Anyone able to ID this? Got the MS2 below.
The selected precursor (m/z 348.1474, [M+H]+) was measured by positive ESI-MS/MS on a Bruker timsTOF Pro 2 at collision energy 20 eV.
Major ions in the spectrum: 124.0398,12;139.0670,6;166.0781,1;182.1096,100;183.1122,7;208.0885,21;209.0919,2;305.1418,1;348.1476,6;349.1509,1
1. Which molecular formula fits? C16H18FN5O3
2. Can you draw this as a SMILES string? NC(=O)c1ccc(CNC(=O)N2CCN(c3ncccc3F)CC2)o1
